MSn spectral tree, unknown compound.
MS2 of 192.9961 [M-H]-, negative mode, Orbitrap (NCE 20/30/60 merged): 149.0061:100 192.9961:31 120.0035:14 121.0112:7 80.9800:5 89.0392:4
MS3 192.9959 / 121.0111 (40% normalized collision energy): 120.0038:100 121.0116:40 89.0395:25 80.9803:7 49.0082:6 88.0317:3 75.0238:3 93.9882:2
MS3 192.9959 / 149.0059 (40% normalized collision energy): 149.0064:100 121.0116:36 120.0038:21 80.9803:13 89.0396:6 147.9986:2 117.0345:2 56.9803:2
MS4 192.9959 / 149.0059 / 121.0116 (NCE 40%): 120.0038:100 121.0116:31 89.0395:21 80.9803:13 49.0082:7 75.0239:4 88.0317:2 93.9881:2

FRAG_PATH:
C9H5O3S-, minus C2O3 gives C7H5S-
C9H5O3S-, minus CO2 gives C8H5OS-, minus CO gives C7H5S-
FORMULA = C9H6O3S
SMILES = O=C(O)c1cc(O)c2ccsc2c1
